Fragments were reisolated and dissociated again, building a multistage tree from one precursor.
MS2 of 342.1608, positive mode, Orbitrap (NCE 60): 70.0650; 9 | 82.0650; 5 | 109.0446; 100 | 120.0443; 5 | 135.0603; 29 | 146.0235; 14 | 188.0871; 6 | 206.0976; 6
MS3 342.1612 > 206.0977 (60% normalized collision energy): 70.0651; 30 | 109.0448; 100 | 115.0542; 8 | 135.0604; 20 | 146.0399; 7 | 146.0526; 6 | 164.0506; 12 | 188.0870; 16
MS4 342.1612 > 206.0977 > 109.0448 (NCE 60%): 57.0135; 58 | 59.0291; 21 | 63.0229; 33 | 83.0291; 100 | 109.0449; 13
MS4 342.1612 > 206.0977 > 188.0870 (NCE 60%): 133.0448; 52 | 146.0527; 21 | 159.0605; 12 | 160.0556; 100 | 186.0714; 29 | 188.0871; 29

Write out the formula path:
C19H21FN3O2+ -(C7H8N2O)-> C12H13FNO+ -(C5H7NO)-> C7H6F+
C19H21FN3O2+ -(C7H8N2O)-> C12H13FNO+ -(H2O)-> C12H11FN+
Note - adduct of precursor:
[M+H]+
Which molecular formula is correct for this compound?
C19H20FN3O2
Which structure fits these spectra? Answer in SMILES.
NC(=O)c1ccc(NC(=O)N2CCCC2Cc2ccc(F)cc2)cc1
